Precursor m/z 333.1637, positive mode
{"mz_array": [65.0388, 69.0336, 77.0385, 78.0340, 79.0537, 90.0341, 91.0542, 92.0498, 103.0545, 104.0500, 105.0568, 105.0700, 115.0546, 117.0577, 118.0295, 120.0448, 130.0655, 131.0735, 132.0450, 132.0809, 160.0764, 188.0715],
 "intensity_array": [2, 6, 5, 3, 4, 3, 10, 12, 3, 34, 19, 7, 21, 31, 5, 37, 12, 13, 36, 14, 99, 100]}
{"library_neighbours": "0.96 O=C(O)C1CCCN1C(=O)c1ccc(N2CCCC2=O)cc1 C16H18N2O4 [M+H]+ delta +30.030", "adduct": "[M+H]+", "formula": "C18H24N2O2S", "fragments": "188.0715 C11H10NO2+, 160.0764 C10H10NO+, 132.0450 C8H6NO+, 120.0448 C7H6NO+, 117.0577 C8H7N+, 115.0546 C9H7+, 105.0568 C7H7N+, 104.0500 C7H6N+", "rdbe": "8", "groups": "amide, lactam, thioether, benzene ring", "smiles": "CC1(C)CCN(C(=O)c2ccc(N3CCCC3=O)cc2)CCS1", "instrument": "Bruker timsTOF Pro 2", "collision_energy": "60 eV", "ccs": "184.1"}
